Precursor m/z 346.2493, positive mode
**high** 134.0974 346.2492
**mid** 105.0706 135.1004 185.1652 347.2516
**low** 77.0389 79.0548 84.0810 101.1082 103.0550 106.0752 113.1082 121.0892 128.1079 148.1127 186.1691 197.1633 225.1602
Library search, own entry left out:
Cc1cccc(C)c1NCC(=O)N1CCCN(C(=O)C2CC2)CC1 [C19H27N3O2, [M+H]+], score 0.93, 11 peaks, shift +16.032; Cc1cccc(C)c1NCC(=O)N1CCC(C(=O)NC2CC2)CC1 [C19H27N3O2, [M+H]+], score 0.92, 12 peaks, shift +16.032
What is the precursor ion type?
[M+H]+
Formula:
C20H31N3O2
How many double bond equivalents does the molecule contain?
7
Best-matching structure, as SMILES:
Cc1cccc(C)c1NCC(=O)N1CCCN(C2CCOCC2)CC1
MS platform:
Bruker timsTOF Pro 2
Collision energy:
stepped 20/40/60 eV
CCS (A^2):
176.5
